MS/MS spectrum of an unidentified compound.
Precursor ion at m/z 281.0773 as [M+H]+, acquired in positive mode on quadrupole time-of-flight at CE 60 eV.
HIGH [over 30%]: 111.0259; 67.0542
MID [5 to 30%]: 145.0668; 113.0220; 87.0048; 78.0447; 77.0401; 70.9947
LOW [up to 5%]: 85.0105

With [M+H]+ as the ion type, we get M = 281.0773 - 1.0073 = 280.0700.
Searched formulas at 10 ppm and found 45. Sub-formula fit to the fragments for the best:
C13H16N2OS2 -1.4 ppm, 97%
C15H11F3O2 -3.9 ppm, 100%
C8H11F3N6S -6.3 ppm, 100%
C12H12F4O3 -8.0 ppm, 100%
C12H15ClF2O3 +8.0 ppm, 100%
Coverage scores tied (C13H16N2OS2, C15H11F3O2); formula set to C13H16N2OS2 (-1.4 ppm, RDBE 7).
Consistent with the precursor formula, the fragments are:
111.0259 C6H7S+, loss of C7H10N2OS
85.0105 C4H5S+, loss of C9H12N2OS
Compound: 1,3-bis[(3-methylthiophen-2-yl)methyl]urea. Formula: C13H16N2OS2. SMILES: Cc1ccsc1CNC(=O)NCc1sccc1C.
